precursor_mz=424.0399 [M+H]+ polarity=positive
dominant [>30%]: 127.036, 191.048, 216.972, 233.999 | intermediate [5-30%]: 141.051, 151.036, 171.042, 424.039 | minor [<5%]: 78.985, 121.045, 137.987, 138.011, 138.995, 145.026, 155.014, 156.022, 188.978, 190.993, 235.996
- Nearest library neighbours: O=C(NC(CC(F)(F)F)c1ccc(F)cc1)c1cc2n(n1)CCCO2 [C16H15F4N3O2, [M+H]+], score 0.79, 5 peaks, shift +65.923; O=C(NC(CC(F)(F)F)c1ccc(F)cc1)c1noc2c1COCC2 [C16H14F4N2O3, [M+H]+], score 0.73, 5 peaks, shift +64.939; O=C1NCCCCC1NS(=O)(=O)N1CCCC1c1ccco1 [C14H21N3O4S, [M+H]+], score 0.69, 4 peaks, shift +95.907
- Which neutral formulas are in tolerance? C17H14ClF4NO3S (+1.7 ppm), C15H5F4N7O4 (-3.1 ppm), C18H18NO5PS2 (-8.9 ppm); 274 CHNOPSFCl formulas within 10 ppm
- Predicted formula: C17H14ClF4NO3S
- Proposed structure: CC(NC(=O)c1cc(S(C)(=O)=O)ccc1Cl)(c1ccc(F)cc1)C(F)(F)F
- Known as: 2-chloro-5-methanesulfonyl-N-[1,1,1-trifluoro-2-(4-fluorophenyl)propan-2-yl]benzamide
- MS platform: Bruker timsTOF Pro 2
- Collision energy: 20/40/60 eV combined
- Collision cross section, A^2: 188.7
